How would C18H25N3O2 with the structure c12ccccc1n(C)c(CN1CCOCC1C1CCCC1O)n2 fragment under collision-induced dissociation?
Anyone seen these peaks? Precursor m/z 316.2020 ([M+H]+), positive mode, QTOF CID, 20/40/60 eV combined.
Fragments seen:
mz,intensity
100.077,96
133.077,12
145.077,53
184.134,14
230.130,4
298.192,3
316.203,100
